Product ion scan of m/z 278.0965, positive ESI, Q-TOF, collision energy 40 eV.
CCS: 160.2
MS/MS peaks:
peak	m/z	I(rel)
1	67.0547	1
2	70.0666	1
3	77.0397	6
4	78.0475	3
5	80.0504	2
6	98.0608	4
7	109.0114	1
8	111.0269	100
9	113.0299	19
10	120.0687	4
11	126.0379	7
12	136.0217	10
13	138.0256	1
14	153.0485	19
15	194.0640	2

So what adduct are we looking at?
[M+H]+
Neutral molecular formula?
C13H15N3O2S
Name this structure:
5-{3-[(5-methylthiophen-2-yl)methyl]-1,2,4-oxadiazol-5-yl}piperidin-2-one
SMILES:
Cc1ccc(Cc2noc(C3CCC(=O)NC3)n2)s1
